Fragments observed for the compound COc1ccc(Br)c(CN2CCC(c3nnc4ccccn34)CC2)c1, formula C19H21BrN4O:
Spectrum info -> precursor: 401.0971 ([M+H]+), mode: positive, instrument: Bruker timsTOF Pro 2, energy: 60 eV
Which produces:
mz,intensity,formula
89.0389,5,C7H5+
90.0468,11,C7H6+
91.0542,21,C7H7+
105.0333,5,C7H5O+
120.0569,31,C6H6N3+
146.0717,4,C8H8N3+
160.0873,3,C9H10N3+
168.9650,46,C7H6Br+
183.9523,4,
198.9757,100,C8H8BrO+
280.0324,2,C13H15BrNO+
